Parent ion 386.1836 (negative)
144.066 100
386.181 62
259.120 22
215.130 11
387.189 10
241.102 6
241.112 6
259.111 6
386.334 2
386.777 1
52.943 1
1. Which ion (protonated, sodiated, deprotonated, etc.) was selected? [M-H]-
2. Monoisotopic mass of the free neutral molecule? 387.1907
3. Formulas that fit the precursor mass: C19H25N5O4 (+0.6 ppm), C14H28F3N5O2S (-1.8 ppm), C14H34ClN5OS2 (+4.0 ppm), C11H30ClN9O2S (-5.9 ppm), C24H25N3O2 (-9.8 ppm); 70 CHNOPSFCl formulas within 10 ppm
4. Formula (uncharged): C19H25N5O4
5. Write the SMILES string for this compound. Cc1cc(C)nc(-n2nc(C)c(CC(=O)N3CCOC(CC(=O)O)C3)c2C)n1
6. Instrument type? Bruker timsTOF Pro 2
7. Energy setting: 20 eV
8. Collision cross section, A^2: 210.6
